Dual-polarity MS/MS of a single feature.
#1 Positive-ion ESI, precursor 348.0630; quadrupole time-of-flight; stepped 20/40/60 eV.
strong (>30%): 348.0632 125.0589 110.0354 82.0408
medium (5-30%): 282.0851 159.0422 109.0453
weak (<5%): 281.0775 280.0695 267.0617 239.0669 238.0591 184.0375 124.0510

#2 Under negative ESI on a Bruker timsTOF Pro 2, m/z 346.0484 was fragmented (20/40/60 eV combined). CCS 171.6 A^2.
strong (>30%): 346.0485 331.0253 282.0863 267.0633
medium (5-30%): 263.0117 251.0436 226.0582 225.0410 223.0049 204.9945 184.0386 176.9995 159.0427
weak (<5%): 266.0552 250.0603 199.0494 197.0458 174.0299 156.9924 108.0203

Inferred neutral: 347.0557 from 348.0630 as [M+H]+, 347.0557 from 346.0484 as [M-H]-
1. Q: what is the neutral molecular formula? C13H12F3N3O3S
2. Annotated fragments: from the [M-H]- precursor, 331.0253 C12H8F3N3O3S-, 223.0049 C8H6F3O2S-, 204.9945 C8H4F3OS-, 159.0427 C8H6F3-
3. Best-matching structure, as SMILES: COc1cnc(NS(=O)(=O)c2ccc(C(F)(F)F)cc2C)nc1
